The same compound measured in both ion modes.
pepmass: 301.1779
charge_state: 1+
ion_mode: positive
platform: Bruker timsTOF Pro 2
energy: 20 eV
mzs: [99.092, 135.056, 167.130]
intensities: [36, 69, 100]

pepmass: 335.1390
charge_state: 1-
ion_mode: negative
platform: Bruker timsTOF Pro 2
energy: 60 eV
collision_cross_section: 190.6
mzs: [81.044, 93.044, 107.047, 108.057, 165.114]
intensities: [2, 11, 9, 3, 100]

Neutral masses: 300.1706 from 301.1779 as [M+H]+; 300.1696 from 335.1390 as [M+Cl]-.
FORMULA: C15H20N6O
FRAGMENTS: from the [M+H]+ precursor, 167.130 C8H15N4+; 135.056 C7H7N2O+; 99.092 C5H11N2+
SMILES: c1(NC(=O)N2CCN(C)C(c3ncc[nH]3)C2)cnccc1C
